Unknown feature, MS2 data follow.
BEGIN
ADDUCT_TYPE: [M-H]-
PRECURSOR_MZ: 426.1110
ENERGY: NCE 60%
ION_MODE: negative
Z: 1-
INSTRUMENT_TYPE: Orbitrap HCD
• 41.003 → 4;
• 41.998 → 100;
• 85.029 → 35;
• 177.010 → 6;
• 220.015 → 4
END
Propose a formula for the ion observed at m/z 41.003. C2HO-. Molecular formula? C23H22ClNO5. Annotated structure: CC(C)(Oc1ccc(CCNC(=O)c2ccc(-c3ccc(Cl)cc3)o2)cc1)C(=O)O.
